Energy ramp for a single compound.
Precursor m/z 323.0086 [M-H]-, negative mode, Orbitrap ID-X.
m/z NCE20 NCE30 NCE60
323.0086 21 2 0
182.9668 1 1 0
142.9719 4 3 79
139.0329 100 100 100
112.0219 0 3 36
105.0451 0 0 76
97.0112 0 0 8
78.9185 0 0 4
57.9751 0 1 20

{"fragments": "142.9719 C6H4ClS-; 139.0329 C6H7N2S-; 112.0219 C5H6NS-; 57.9751 CNS-", "formula": "C14H13ClN2OS2", "smiles": "O=C(CSc1ccc(Cl)cc1)Nc1nc2c(s1)CCC2"}
